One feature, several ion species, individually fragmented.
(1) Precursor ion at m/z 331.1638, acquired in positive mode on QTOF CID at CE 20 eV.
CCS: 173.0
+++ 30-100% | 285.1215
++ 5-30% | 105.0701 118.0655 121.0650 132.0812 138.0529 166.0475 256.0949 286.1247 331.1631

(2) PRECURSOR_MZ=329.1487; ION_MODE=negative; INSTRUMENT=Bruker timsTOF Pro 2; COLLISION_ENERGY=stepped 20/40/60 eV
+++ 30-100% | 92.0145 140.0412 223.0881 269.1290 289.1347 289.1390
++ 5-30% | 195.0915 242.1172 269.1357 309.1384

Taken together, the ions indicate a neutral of 330.1565 from 331.1638 as [M+H]+; 330.1560 from 329.1487 as [M-H]-.
1. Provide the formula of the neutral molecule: C16H21F3N2O2
2. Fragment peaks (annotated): from the [M+H]+ precursor, 285.1215 C14H16F3N2O+, 256.0949 C13H13F3NO+, 132.0812 C9H10N+, 121.0650 C8H9O+, 118.0655 C8H8N+
3. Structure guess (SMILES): c1cccc(CNC(=O)C2CNCC2C(F)(F)F)c1COCC
